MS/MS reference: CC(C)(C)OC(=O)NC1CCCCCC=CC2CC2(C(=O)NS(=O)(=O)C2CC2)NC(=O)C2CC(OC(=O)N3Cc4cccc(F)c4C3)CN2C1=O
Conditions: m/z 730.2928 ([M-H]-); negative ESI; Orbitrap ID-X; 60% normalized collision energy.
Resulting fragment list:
strong (>30%): 79.9807 120.0120
medium (5-30%): 61.9701 63.9620 134.0407
weak (<5%): 78.9729
